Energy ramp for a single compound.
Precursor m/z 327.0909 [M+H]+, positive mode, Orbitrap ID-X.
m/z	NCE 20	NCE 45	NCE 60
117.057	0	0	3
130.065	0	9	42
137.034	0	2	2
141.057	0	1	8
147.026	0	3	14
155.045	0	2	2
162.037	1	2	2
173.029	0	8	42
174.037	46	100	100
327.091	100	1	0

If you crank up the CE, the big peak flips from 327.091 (C16H15N4O2S+) to 174.037 (C10H8NS+).
Deduce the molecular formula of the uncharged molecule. C16H14N4O2S. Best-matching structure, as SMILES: Cn1nc(C(=O)NCc2cccnc2-c2cccs2)ccc1=O.
